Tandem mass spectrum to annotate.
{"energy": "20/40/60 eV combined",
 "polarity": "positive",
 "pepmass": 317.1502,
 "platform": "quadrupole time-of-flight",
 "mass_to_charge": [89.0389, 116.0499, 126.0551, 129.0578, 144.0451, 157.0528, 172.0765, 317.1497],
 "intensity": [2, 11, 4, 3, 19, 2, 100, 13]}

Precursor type [M+H]+; M(neutral) = 317.1502 - 1.0073 = 316.1429 Da.
Candidates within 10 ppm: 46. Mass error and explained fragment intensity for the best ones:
C17H20N2O4 +1.9 ppm, 100%
C15H17FN6O -5.9 ppm, 97%
C7H19ClF2N10 -6.8 ppm, 92%
C10H17FN8O3 +6.8 ppm, 87%
C17H21ClN4 -8.1 ppm, 97%
Checked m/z 126.0551 again - fits C6H8NO2+ under C17H20N2O4, nothing fits under C17H21ClN4.
With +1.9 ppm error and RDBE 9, C17H20N2O4 fits the fragments better than the alternatives.
Identify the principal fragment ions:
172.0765 C11H10NO+, loss of C6H11NO3
144.0451 C9H6NO+, loss of C8H15NO3
126.0551 C6H8NO2+, loss of C11H13NO2
116.0499 C8H6N+, loss of C9H15NO4
Fragmentation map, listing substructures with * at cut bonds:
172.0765 *C(=O)c1cn(CC)c2ccccc12
144.0451 *C(=O)c1cn(*)c2ccccc12
116.0499 *c1cn(*)c2ccccc12
ID: CCn1cc(C(=O)N2CCCC(O)(C(=O)O)C2)c2ccccc21  FORMULA: C17H20N2O4
